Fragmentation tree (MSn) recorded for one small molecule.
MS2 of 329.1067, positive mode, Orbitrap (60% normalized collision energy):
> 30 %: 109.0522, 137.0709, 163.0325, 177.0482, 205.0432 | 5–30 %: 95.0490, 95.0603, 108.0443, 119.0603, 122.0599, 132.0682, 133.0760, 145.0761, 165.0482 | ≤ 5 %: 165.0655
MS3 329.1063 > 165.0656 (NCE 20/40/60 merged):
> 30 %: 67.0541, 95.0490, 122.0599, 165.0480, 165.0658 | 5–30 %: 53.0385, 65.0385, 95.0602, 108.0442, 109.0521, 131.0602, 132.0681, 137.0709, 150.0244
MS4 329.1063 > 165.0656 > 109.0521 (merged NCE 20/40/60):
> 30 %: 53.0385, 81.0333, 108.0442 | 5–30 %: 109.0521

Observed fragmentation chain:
C16H17N4O2S+ -(C8H8N2S)-> C8H9N2O2+ -(C2H2NO)-> C6H7NO+
adduct	[M+H]+
formula	C16H16N4O2S
smiles	Cc1ccc(C=NNC(=O)CSc2nc3ccccc3n2C)o1
